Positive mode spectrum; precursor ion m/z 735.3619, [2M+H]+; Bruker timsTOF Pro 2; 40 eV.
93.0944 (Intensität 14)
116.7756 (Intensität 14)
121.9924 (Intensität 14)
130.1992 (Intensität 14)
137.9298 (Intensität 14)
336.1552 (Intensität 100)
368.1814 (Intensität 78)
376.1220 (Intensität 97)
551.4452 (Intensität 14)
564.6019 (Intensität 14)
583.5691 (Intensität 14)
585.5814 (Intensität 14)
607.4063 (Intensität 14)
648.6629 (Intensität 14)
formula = C22H25NO4
smiles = O(C)C(=O)C1(NC(=O)c2ccc(COc3ccccc3)cc2)CCCCC1
